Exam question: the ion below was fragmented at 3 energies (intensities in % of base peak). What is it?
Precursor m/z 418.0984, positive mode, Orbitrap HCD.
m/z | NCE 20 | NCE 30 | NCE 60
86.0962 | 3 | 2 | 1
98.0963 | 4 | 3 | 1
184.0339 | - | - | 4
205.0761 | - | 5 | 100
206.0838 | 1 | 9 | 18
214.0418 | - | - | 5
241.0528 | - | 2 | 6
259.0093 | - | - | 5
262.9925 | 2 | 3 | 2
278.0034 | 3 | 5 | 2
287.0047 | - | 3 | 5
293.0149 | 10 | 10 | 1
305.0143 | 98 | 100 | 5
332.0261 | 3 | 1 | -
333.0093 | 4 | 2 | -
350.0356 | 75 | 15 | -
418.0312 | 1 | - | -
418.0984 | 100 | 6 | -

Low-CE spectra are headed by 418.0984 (C20H21ClN3O3S+); high-CE spectra are headed by 205.0761 (C14H9N2+).
Q: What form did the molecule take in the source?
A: [M+H]+
Q: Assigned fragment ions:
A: 350.0356 C15H13ClN3O3S+; 305.0143 C14H10ClN2O2S+; 293.0149 C13H10ClN2O2S+; 205.0761 C14H9N2+
Q: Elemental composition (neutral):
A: C20H20ClN3O3S
Q: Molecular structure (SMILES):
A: O=C(CN1N=C(c2ccccc2)c2cc(Cl)ccc2S1(=O)=O)NC1CCCC1
